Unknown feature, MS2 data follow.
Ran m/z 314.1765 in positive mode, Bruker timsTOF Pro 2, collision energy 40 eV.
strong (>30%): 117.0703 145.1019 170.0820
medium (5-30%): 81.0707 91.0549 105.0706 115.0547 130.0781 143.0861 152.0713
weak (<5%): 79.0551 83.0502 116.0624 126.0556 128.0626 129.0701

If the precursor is [M+H-H2O]+, then M = 314.1765 + 17.0033 = 331.1798 Da.
Considering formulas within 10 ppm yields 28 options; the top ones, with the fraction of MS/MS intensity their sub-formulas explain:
C16H26FNO5 +0.9 ppm, 85%
C19H25NO4 +4.3 ppm, 93%
C17H27F2NOS +5.0 ppm, 89%
C16H29NO4S -5.9 ppm, 85%
Annotation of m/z 152.0713 as C8H10NO2+ requires C19H25NO4; C17H27F2NOS cannot supply it.
C19H25NO4 (+4.3 ppm, RDBE 8) gives the best fit to the product ions.
Working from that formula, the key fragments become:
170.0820 C8H12NO3+, loss of C11H12
145.1019 C11H13+, loss of C8H11NO3
143.0861 C11H11+, loss of C8H13NO3
130.0781 C10H10+, loss of C9H14NO3
117.0703 C9H9+, loss of C10H15NO3
91.0549 C7H7+, loss of C12H17NO3; benzyl/tropylium
81.0707 C6H9+, loss of C13H15NO3
Annotation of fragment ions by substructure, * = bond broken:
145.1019 *CC(C)(C)C(*)c1ccccc1
143.0861 *CC(C)(C)C(*)c1ccccc1
130.0781 *C(c1ccccc1)C(*)(C)C
91.0549 *C(*)c1ccccc1
With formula C19H25NO4, the structure that explains the spectrum is CC1(C)CN(C(=O)C2(CC(=O)O)CCOCC2)C1c1ccccc1.
